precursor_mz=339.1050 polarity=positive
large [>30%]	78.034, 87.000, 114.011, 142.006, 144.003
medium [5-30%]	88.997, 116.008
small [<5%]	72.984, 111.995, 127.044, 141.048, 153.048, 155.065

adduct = [M+H]+
formula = C15H19ClN4OS
groups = amide; piperazine; thiazole; aryl chloride
smiles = Cc1nc(N2CCN(C(=O)c3cc(Cl)cn3C)CC2)sc1C
instrument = Bruker timsTOF Pro 2
collision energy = 60 eV
ccs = 183.9
